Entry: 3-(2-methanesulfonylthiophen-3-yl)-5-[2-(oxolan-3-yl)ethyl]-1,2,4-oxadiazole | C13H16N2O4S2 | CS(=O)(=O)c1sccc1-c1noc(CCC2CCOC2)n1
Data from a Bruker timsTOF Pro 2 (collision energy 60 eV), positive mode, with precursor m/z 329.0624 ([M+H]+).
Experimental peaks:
79.055[213][C6H7+]  83.050[588][C5H7O+]  84.999[206]  126.002[177]  191.028[1000][C9H7N2OS+]  203.028[159][C10H7N2OS+]  205.043[606][C10H9N2OS+]
Collision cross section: 165.9
